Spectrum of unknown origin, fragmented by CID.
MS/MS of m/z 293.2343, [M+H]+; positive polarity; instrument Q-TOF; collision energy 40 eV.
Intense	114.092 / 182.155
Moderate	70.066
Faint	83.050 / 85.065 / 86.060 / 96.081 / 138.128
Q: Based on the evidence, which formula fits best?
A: C16H28N4O
Q: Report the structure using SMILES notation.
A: CCc1nnc(CN(CC2CCCO2)C2CCCC2)n1C
